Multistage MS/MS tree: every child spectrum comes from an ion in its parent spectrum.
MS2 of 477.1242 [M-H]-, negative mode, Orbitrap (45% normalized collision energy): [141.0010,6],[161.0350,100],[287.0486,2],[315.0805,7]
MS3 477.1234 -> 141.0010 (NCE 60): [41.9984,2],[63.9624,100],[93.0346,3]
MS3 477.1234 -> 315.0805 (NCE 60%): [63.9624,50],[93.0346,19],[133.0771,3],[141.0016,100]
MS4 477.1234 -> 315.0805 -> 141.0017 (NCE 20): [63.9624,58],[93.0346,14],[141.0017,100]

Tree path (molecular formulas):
C24H21N4O5S- -(C18H16N4O3)-> C6H5O2S-
C24H21N4O5S- -(C8H6N2O2)-> C16H15N2O3S- -(C10H10N2O)-> C6H5O2S-
Formula	C24H22N4O5S
Smiles	c1ccccc1S(=O)(=O)Nc1cc(NC(=O)CCn2c(=O)[nH]c(=O)c3ccccc32)ccc1C
